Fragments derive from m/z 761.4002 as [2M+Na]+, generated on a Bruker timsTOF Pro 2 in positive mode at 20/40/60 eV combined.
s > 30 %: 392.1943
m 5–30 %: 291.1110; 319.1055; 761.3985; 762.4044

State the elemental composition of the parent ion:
C42H54N6NaO6+
Peak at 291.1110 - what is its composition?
C16H16N2NaO2+
Molecular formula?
C21H27N3O3
Structural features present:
amide, benzene ring, pyridine
Which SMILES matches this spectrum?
CCN(CC)C(=O)C1(NC(=O)c2cc3ccccc3c(=O)[nH]2)CCCCC1
